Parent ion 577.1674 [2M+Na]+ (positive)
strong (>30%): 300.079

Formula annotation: C13H15N3O2S
Instrument: Bruker timsTOF Pro 2
Which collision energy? 40 eV
Collision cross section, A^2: 236.5
